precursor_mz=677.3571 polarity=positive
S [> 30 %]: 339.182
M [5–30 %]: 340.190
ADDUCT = [2M+H]+
FORMULA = C19H22N4O2
PRECURSOR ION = C38H45N8O4+
FRAGMENTS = 339.182 C19H23N4O2+
INSTRUMENT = Bruker timsTOF Pro 2
COLLISION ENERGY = 20 eV
CCS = 259.8
